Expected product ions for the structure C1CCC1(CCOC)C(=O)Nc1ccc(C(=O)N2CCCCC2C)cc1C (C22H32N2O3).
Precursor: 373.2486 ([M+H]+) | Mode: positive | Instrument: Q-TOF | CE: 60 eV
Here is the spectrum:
m/z	77.039	79.055	81.071	83.086	98.097	106.066	113.060	126.092	134.061	135.045	146.061	158.061	186.056	186.093	214.087	313.192
Relative intensity	116	519	1000	116	155	77	171	75	142	191	92	64	90	88	300	194
ion	C6H5+	C6H7+	C6H9+	C6H11+	C6H12N+	C7H8N+	C6H9O2+	C7H12NO+	C8H8NO+	-	C9H8NO+	C10H8NO+	C11H8NO2+	C12H12NO+	C13H12NO2+	C19H25N2O2+
